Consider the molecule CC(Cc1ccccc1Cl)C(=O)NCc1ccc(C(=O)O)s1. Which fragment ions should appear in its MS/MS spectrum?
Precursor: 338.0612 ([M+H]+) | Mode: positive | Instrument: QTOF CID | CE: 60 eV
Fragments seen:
LARGE (over 30%) at m/z 97.010 / 113.006 / 125.015 / 141.001.
MEDIUM (5 to 30%) at m/z 85.010 / 89.038 / 99.003.
SMALL (up to 5%) at m/z 68.979 / 90.046.
Ion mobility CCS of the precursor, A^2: 175.3
